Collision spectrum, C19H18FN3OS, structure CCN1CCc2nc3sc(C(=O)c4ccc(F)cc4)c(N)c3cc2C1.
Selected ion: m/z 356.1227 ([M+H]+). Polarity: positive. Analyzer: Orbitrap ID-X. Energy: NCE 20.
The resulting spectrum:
tall, 30-100%: 356.123 | medium, 5-30%: 299.065; 313.081
